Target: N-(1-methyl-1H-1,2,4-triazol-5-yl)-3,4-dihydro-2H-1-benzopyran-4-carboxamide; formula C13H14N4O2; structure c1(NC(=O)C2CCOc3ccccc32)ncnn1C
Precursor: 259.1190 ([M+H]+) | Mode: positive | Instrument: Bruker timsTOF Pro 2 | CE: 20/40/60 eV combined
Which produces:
77.039 <12.8>; 79.055 <9.4>; 99.067 <100.0>; 103.055 <12.0>; 105.071 <60.3>; 115.055 <2.3>; 133.065 <72.0>; 259.120 <85.0>
CCS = 154.0
